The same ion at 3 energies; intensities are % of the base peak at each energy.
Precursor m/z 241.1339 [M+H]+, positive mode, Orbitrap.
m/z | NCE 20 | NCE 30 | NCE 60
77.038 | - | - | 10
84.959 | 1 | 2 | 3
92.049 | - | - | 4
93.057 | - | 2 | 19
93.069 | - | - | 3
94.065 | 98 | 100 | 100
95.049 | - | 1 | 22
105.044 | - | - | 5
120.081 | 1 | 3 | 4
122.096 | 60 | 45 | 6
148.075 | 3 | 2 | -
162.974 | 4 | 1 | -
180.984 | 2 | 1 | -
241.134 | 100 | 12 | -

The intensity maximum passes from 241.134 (C15H17N2O+) at low energy to 94.065 (C6H8N+) at high energy.
1. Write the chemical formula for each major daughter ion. 122.096 C8H12N+; 94.065 C6H8N+; 93.057 C6H7N+
2. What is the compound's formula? C15H16N2O
3. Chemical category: N-phenylureas
4. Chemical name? INH14
5. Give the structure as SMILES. CCc1ccc(NC(=O)Nc2ccccc2)cc1
